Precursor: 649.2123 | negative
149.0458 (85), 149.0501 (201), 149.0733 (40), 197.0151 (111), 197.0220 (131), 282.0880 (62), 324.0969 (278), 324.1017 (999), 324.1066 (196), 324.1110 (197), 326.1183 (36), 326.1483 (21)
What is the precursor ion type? [2M-H]-. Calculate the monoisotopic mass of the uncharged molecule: 325.1096. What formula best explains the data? C14H19N3O4S. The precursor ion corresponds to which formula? C28H37N6O8S2-. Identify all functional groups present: amide; sulfonamide; benzene ring; piperazine. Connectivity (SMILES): CC(=O)Nc1ccc(S(=O)(=O)N2CCN(C(C)=O)CC2)cc1. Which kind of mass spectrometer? Bruker timsTOF Pro 2. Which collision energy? 60 eV. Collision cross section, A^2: 233.5.
